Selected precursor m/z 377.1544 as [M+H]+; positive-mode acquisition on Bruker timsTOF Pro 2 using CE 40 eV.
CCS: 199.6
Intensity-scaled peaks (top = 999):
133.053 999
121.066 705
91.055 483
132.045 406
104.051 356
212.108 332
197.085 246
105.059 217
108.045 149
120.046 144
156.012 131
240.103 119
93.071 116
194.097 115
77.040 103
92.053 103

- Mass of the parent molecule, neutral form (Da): 376.1457
- Identify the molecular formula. C19H24N2O4S
- Which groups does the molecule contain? amide, sulfonamide, benzene ring
- Tentative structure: c1ccc(C)cc1OCC(=O)Nc1ccc(S(=O)(=O)N(C)C(C)C)cc1
